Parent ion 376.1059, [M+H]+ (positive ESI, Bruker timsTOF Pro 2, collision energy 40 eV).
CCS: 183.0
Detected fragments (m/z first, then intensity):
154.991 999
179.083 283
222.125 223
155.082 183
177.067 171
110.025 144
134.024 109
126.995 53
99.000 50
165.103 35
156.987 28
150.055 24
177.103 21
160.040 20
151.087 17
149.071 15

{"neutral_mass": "375.0986", "precursor_ion": "C18H19ClN3O4+", "fragments": "222.125 C11H16N3O2+, 155.082 C7H11N2O2+, 154.991 C7H4ClO2+, 134.024 C7H4NO2+, 110.025 C5H4NO2+", "formula": "C18H18ClN3O4", "rdbe": "11", "groups": "amide; phenol; benzene ring; pyrrolidine; aryl chloride", "smiles": "CN(C)C(=O)c1ncoc1C1C2CC1N(C(=O)c1ccc(O)c(Cl)c1)C2"}
